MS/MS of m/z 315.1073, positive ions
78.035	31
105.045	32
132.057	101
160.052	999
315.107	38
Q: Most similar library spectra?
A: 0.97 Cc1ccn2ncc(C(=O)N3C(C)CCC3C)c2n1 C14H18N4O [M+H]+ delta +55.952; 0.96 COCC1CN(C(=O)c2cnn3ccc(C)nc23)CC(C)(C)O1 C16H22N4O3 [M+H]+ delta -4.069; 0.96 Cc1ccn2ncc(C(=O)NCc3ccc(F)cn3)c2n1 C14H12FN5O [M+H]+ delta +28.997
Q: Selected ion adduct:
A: [M+H]+
Q: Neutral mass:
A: 314.0991
Q: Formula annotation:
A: C13H13F3N4O2
Q: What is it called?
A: 3-methoxy-1-{6-methylpyrazolo[1,5-a]pyrimidine-3-carbonyl}-3-(trifluoromethyl)azetidine
Q: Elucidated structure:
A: COC1(C(F)(F)F)CN(C(=O)c2cnn3cc(C)cnc23)C1
Q: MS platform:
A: Bruker timsTOF Pro 2
Q: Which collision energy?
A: 20/40/60 eV combined
